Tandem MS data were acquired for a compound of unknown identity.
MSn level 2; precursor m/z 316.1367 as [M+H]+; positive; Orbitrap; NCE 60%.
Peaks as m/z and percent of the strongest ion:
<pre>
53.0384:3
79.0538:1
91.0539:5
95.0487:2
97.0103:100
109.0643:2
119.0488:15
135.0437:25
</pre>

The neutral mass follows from [M+H]+ as 316.1367 - 1.0073 = 315.1294 Da.
Taking C18H21NO2S from the 19 candidates at 5 ppm (+0.4 ppm error, RDBE 9).
Proposed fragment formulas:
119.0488 C8H7O+, loss of C10H15NOS
97.0103 C5H5S+, loss of C13H17NO2
91.0539 C7H7+, loss of C11H15NO2S
53.0384 C4H5+, loss of C14H17NO2S
It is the C18H21NO2S compound drawn as Cc1ccccc1C(=O)N(Cc1cccs1)C1CCOCC1.
